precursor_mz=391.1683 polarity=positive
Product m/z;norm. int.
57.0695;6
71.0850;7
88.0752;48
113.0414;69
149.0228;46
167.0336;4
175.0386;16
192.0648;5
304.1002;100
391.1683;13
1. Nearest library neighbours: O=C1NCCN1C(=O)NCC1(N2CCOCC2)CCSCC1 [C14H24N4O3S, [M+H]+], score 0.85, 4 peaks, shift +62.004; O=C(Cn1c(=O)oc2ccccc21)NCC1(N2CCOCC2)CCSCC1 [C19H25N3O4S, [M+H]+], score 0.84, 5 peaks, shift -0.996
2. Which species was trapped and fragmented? [M+H]+
3. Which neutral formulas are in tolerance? C20H26N2O4S (-0.8 ppm), C14H29Cl2FN4O3 (+2.4 ppm), C11H25F3N8S2 (+3.7 ppm), C19H29F2O2PS (+4.2 ppm), C22H28Cl2N2 (-4.9 ppm); 64 CHNOPSFCl formulas within 5 ppm
4. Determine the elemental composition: C20H26N2O4S
5. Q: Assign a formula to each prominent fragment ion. 304.1002 C16H18NO3S+; 192.0648 C10H10NO3+; 175.0386 C10H7O3+; 113.0414 C6H9S+; 88.0752 C4H10NO+; 57.0695 C4H9+
6. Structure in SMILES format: COc1cccc2cc(C(=O)NCC3(N4CCOCC4)CCSCC3)oc12
7. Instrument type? Orbitrap ID-X
8. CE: NCE 30
